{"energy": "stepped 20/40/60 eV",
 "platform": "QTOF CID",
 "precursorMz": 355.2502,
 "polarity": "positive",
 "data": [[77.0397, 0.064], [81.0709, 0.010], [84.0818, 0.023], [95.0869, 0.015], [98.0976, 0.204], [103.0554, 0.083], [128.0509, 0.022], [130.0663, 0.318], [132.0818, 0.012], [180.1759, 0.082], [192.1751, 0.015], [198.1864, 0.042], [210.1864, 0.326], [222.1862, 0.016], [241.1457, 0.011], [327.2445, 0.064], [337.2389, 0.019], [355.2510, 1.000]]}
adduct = [M+H]+
precursor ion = C21H31N4O+
fragments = 210.1864 C13H24NO+; 198.1864 C12H24NO+; 180.1759 C12H22N+; 98.0976 C6H12N+; 77.0397 C6H5+
diagnostic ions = 84.0818 = tetrahydropyridinium (piperidine type); 77.0397 = phenyl
formula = C21H30N4O
groups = alcohol, tertiary amine, benzene ring, piperidine
smiles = CC1CCC(O)C(C2CCCCN2Cc2cn(-c3ccccc3)nn2)C1
name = 4-methyl-2-{1-[(1-phenyl-1H-1,2,3-triazol-4-yl)methyl]piperidin-2-yl}cyclohexan-1-ol
